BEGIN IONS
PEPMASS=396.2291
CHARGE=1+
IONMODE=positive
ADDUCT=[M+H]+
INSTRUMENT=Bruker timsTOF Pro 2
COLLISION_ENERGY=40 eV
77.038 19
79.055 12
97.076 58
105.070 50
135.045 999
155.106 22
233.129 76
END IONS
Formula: C23H29N3O3
Groups: amide, tertiary amine, benzene ring, piperazine
Smiles: CC(c1ccccc1)N(C)C(=O)CN1CCN(Cc2ccc3c(c2)OCO3)CC1
